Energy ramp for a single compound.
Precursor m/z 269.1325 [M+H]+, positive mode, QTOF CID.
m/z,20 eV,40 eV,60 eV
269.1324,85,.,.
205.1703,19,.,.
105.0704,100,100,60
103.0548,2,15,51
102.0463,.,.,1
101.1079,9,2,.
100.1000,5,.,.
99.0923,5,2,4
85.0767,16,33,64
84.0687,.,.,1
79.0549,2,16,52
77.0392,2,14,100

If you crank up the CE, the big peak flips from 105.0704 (C8H9+) to 77.0392 (C6H5+).
Identify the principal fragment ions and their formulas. 105.0704 C8H9+; 103.0548 C8H7+; 85.0767 C4H9N2+; 79.0549 C6H7+; 77.0392 C6H5+. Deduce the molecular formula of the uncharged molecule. C13H20N2O2S. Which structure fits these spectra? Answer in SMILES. CC1CNCCN1S(=O)(=O)CCc1ccccc1.
